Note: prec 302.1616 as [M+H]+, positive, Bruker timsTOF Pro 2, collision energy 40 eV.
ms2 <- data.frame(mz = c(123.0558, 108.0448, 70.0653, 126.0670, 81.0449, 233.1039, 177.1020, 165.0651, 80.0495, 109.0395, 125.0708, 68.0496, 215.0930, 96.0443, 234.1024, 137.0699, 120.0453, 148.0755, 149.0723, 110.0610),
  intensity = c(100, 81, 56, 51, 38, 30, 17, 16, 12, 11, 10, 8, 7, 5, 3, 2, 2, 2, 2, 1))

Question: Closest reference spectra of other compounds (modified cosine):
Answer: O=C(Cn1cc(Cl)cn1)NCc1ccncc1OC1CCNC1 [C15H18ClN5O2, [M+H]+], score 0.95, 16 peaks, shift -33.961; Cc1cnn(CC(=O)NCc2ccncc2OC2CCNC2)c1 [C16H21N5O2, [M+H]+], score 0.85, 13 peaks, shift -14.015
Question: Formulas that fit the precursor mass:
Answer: C15H19N5O2 (+1.5 ppm), C9H25Cl2N7 (-1.7 ppm), C12H25F2NO3S (+6.6 ppm), C8H24FN7S2 (+8.2 ppm), C11H25ClFN3O3 (-8.4 ppm); 23 CHNOPSFCl formulas within 10 ppm
Question: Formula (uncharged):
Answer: C15H19N5O2
Question: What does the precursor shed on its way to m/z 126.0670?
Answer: C10H12N2O
Question: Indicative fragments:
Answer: 70.0653 = pyrrolinium (proline/pyrrolidine immonium)
Question: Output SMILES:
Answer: O=C(Cn1cccn1)NCc1ccncc1OC1CCNC1
